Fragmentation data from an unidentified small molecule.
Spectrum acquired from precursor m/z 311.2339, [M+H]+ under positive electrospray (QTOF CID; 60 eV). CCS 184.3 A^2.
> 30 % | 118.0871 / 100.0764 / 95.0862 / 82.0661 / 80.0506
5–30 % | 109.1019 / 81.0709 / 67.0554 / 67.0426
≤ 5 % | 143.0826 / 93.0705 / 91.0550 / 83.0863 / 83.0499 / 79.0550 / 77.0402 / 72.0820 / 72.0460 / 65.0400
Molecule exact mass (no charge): 310.2256. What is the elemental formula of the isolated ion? C17H31N2O3+. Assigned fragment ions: 118.0871 C5H12NO2+, 100.0764 C5H10NO+, 95.0862 C7H11+, 82.0661 C5H8N+, 80.0506 C5H6N+. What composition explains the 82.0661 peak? C5H8N+. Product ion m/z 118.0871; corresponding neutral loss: C12H19NO. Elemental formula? C17H30N2O3. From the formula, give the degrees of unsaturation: 4. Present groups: alcohol, urea, pyrrolidine. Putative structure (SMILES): C1CCCCC12CCC(NC(=O)N1CC(O)CC1CO)CC2.
